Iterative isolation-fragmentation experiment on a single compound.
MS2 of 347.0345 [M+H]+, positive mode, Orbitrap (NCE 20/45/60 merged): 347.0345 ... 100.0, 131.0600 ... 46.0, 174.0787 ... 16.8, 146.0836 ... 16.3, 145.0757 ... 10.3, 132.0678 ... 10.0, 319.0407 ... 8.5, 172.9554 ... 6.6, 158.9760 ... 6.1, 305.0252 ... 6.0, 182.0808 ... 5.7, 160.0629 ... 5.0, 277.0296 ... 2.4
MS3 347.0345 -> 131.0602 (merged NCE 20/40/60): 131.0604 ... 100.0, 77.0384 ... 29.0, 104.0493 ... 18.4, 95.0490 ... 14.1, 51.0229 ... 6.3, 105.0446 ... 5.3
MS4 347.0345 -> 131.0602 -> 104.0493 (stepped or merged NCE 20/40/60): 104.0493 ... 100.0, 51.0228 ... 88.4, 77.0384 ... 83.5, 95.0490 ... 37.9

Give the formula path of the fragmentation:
C17H13Cl2N2O2+ -(C9H6Cl2O2)-> C8H7N2+ -(CHN)-> C7H6N+
formula	C17H12Cl2N2O2
smiles	Cc1nc2ccccc2nc1OCC(=O)c1ccc(Cl)c(Cl)c1
